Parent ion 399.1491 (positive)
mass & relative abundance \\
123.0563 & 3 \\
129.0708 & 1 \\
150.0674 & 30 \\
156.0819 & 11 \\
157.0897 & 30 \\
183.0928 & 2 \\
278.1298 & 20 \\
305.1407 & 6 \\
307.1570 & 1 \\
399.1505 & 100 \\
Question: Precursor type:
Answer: [M+H]+
Question: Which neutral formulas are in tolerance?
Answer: C20H22N4O3S (+1.4 ppm), C18H24FN2O5P (+2.9 ppm), C14H22ClF3N6O2 (-6.7 ppm), C10H23ClF4N8S (+6.8 ppm), C20H19FN4O4 (+7.0 ppm); 144 CHNOPSFCl formulas within 10 ppm
Question: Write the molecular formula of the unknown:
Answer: C20H22N4O3S
Question: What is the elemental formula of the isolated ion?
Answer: C20H23N4O3S+
Question: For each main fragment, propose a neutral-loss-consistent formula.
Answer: 305.1407 C18H17N4O+, 278.1298 C17H16N3O+, 157.0897 C11H11N+, 156.0819 C11H10N+, 150.0674 C7H8N3O+
Question: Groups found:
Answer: sulfonamide, benzene ring, pyridine, pyrimidine
Question: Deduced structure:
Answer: CCS(=O)(=O)N1CCc2c(ncn(Cc3cc(C)nc4ccccc34)c2=O)C1
Question: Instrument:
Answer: Bruker timsTOF Pro 2
Question: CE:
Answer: stepped 20/40/60 eV
Question: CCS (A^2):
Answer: 190.4
